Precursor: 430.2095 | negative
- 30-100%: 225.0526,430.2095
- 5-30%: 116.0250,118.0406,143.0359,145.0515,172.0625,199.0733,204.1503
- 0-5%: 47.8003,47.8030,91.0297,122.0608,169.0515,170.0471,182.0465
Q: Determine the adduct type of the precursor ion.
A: [M-H]-
Q: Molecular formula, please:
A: C22H25N9O
Q: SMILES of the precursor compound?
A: CN1CCN(Cc2ccc(NC(=O)c3[nH]ncc3Nc3ncnc4[nH]ccc34)cc2)CC1
Q: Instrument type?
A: Orbitrap ID-X
Q: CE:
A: merged NCE 20/30/60
